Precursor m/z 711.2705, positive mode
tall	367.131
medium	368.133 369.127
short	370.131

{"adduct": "[2M+Na]+", "formula": "C18H21ClN4O", "instrument": "Bruker timsTOF Pro 2", "collision_energy": "stepped 20/40/60 eV", "ccs": "286.4"}
